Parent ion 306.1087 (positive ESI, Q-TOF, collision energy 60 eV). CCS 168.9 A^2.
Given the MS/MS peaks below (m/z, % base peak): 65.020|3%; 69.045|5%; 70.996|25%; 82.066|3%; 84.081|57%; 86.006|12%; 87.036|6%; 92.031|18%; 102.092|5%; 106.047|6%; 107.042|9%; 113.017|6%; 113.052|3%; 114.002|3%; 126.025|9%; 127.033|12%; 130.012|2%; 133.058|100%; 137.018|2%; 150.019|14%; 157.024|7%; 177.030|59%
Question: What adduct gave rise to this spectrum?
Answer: [M+H]+
Question: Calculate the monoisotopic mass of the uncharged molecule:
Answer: 305.1010
Question: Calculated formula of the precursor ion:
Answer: C12H18F2N3O2S+
Question: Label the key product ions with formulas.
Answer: 177.030 C6H7F2N2S+; 127.033 C5H7N2S+; 126.025 C5H6N2S+; 113.017 C4H5N2S+; 102.092 C5H12NO+; 86.006 C3H4NS+; 84.081 C5H10N+
Question: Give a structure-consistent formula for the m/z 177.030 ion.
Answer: C6H7F2N2S+
Question: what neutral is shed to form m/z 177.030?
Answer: C6H11NO2
Question: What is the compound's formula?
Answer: C12H17F2N3O2S
Question: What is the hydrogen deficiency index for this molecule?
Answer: 5
Question: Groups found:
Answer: amide, alcohol, aniline nitrogen, piperidine, thiazole
Question: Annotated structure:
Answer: O=C(Cc1csc(NCC(F)F)n1)N1CCCC(O)C1
